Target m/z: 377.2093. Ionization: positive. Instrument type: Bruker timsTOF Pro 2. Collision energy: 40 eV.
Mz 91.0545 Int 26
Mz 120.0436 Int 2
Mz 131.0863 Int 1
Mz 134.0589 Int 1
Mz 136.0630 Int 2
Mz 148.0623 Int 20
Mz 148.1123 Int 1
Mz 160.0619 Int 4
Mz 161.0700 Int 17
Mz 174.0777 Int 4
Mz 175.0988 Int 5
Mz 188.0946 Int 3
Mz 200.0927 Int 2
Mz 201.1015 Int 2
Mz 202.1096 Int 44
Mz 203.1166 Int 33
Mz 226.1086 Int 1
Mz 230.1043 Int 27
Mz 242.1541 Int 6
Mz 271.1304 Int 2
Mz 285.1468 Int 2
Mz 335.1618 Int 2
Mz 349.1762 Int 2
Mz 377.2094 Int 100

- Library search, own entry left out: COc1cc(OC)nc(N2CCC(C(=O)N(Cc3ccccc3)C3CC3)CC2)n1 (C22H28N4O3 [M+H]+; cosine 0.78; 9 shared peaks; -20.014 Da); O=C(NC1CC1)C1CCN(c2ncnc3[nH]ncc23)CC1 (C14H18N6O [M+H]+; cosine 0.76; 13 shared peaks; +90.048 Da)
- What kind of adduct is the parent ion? [M+H]+
- What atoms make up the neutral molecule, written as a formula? C21H24N6O
- Peaks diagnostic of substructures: 91.0545 = benzyl/tropylium
- double_bond_equivalents: 13
- Which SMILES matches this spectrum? O=C(C1CCN(c2ncnc3[nH]ncc23)CC1)N(Cc1ccccc1)C1CC1
- Structure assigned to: N-benzyl-N-cyclopropyl-1-{1H-pyrazolo[3,4-d]pyrimidin-4-yl}piperidine-4-carboxamide
